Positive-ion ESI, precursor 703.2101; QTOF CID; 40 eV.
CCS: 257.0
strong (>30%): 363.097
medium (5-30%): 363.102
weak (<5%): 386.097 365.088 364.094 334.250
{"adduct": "[2M+Na]+", "formula": "C15H20N2O5S"}
